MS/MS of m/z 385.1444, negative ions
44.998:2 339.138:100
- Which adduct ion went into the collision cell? [M+HCOO]-
- Which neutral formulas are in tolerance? C16H24N2O4S (+1.5 ppm), C11H19F3N6O3 (-2.6 ppm), C19H23F3S (-3.1 ppm), C14H26FO6P (+3.2 ppm), C12H23F2N4O3P (-4.1 ppm); 32 CHNOPSFCl formulas within 5 ppm
- What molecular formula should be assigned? C16H24N2O4S
- Ion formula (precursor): C17H25N2O6S-
- What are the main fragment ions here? 339.138 C16H23N2O4S-
- Compound: 4-(3-hydroxy-4-methylpiperidine-1-carbonyl)-N-(propan-2-yl)benzene-1-sulfonamide
- Give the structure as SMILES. CC(C)NS(=O)(=O)c1ccc(C(=O)N2CCC(C)C(O)C2)cc1
- Which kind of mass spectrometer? Orbitrap ID-X
- Collision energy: NCE 20
